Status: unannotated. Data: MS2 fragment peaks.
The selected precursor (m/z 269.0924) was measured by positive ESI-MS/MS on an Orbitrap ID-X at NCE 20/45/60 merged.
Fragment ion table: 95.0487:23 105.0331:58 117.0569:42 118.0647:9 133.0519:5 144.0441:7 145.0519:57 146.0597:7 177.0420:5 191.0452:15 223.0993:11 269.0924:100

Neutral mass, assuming [M+H]+: 269.0924 - 1.0073 = 268.0851 Da.
Candidate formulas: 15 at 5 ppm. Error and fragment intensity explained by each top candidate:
C7H14ClFN6O2 +0.2 ppm, 76%
C15H12N2O3 +1.2 ppm, 100%
C8H18ClN4O2P -1.7 ppm, 72%
C12H13FN2O4 -3.0 ppm, 100%
C10H13ClN6O +4.4 ppm, 87%
Parsimony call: C15H12N2O3 (+1.2 ppm, RDBE 11) beats C12H13FN2O4, which covers the fragments equally but needs more heteroatom kinds.
Fragment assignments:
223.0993 C15H13NO+, loss of a nitro radical (NO2)
191.0452 C9H7N2O3+, loss of benzene (C6H6)
146.0597 C9H8NO+, loss of C6H5NO2
145.0519 C9H7NO+, loss of C6H6NO2
144.0441 C9H6NO+, loss of C6H7NO2
133.0519 C8H7NO+, loss of C7H6NO2
118.0647 C8H8N+, loss of C7H5NO3
117.0569 C8H7N+, loss of C7H6NO3
105.0331 C7H5O+, loss of C8H8N2O2; benzoyl
These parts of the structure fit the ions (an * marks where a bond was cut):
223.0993 *c1cccc(NC=CC(=O)c2ccccc2)c1
191.0452 *C(=O)C=CNc1cccc([N+](=O)[O-])c1
146.0597 *NC=CC(=O)c1ccccc1
145.0519 *NC=CC(=O)c1ccccc1
Best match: O=C(C=CNc1cccc([N+](=O)[O-])c1)c1ccccc1 [C15H12N2O3]
